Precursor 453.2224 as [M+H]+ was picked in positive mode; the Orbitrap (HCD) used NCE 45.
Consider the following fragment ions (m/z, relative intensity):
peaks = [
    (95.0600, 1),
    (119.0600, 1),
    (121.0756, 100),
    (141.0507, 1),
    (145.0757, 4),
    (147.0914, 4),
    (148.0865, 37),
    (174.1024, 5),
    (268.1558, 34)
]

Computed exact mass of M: 452.2136. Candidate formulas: C17H33ClN6O6 (+0.3 ppm), C17H29N10O3P (-2.3 ppm), C15H32N8O6S (-3.2 ppm), C24H26F2N6O (+3.3 ppm); 82 CHNOPSFCl formulas within 5 ppm. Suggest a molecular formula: C24H26F2N6O. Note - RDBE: 14. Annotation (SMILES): CC(NC(=O)CCc1ccc(F)c(F)c1)c1cncc(N2CCN(c3ccccn3)CC2)n1.
